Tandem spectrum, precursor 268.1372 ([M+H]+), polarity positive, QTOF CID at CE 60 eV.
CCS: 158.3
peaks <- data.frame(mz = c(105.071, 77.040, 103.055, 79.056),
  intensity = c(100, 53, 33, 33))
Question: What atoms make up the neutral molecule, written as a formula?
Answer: C14H21NO2S
Question: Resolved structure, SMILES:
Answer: CCN(Cc1ccccc1C)C1CCS(=O)(=O)C1
Question: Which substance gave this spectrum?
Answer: 3-{ethyl[(2-methylphenyl)methyl]amino}-1lambda6-thiolane-1,1-dione
